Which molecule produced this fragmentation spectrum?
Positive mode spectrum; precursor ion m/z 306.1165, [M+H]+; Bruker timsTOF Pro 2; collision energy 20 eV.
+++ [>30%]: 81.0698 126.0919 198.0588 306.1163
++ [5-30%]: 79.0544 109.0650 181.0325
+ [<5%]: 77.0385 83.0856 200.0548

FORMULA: C16H19NO3S
SMILES: O=C(NC1CCS(=O)(=O)c2ccccc21)C1CC=CCC1
NAME: N-(1,1-dioxo-3,4-dihydro-2H-1lambda6-benzothiopyran-4-yl)cyclohex-3-ene-1-carboxamide
